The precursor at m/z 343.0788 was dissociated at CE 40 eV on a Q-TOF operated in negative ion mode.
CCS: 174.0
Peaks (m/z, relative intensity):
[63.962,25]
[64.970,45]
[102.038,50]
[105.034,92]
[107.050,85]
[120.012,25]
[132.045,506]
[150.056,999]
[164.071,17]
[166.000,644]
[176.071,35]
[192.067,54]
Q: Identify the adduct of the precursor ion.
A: [M-H]-
Q: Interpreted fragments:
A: 176.071 C10H10NO2-; 166.000 C4H8NO2S2-; 150.056 C8H8NO2-; 132.045 C8H6NO-; 107.050 C7H7O-; 105.034 C7H5O-; 102.038 C4H8NS-; 64.970 HO2S-
Q: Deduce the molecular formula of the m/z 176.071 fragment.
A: C10H10NO2-
Q: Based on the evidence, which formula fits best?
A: C14H20N2O4S2
Q: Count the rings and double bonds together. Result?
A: 6
Q: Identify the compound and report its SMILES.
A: Cc1ccc(C(=O)NCCS(=O)(=O)N2CCSCC2)c(O)c1
